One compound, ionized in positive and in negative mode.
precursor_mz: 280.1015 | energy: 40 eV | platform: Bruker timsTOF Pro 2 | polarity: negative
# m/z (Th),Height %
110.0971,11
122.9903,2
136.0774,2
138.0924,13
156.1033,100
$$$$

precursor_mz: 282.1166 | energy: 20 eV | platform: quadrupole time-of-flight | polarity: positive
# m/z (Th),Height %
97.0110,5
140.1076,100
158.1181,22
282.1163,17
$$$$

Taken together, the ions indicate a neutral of 281.1088 from 280.1015 as [M-H]-, 281.1093 from 282.1166 as [M+H]+.
{"formula": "C14H19NO3S", "fragments": "from the [M+H]+ precursor, 158.1181 C8H16NO2+, 140.1076 C8H14NO+, 97.0110 C5H5S+", "smiles": "O=C(O)CCC1CCCCN1C(=O)Cc1ccsc1"}
